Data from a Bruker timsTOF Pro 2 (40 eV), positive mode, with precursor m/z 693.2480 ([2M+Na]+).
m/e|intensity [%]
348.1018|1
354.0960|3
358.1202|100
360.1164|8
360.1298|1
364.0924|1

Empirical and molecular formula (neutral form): C16H21N3O3S
